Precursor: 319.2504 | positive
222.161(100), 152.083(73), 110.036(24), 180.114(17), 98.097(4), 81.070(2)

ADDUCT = [M+H]+
CANDIDATE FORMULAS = C15H31FN4O2 (+0.1 ppm), C16H35N2O2P (-1.5 ppm), C18H30N4O (+3.7 ppm), C17H34O5 (+7.9 ppm); 8 CHNOPSFCl formulas within 10 ppm
FORMULA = C18H30N4O
GROUPS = urea; pyrazole
NAME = 5-methyl-N-[1-(3-methylbutyl)-5-(propan-2-yl)-1H-pyrazol-4-yl]-1,2,3,6-tetrahydropyridine-1-carboxamide
SMILES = CC1=CCCN(C(=O)Nc2cnn(CCC(C)C)c2C(C)C)C1
INSTRUMENT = Bruker timsTOF Pro 2
COLLISION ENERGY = 40 eV
